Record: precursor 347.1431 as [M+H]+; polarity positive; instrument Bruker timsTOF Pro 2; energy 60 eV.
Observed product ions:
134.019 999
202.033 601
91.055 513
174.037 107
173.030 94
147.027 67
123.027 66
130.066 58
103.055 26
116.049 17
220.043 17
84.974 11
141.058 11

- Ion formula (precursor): C18H23N2O3S+
- What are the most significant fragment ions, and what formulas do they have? 202.033 C11H8NOS+, 174.037 C10H8NS+, 173.030 C10H7NS+, 91.055 C7H7+
- Fragment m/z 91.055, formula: C7H7+
- Interpret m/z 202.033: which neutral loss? C7H15NO2
- Which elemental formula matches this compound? C18H22N2O3S
- Total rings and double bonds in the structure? 9
- What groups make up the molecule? amide; alcohol; benzene ring; piperidine; thiazole
- Structure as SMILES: O=C(c1csc(Cc2ccccc2)n1)N1CCC(OCCO)CC1
- What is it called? 2-{[1-(2-benzyl-1,3-thiazole-4-carbonyl)piperidin-4-yl]oxy}ethan-1-ol
